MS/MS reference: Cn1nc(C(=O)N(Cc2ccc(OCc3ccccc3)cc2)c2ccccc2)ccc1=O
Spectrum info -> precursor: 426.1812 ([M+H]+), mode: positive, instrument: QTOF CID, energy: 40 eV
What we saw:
peak_mz: 91.0548 107.0500 137.0355 198.0929
I(rel): 100.0 2.5 10.0 5.6
CCS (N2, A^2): 196.6
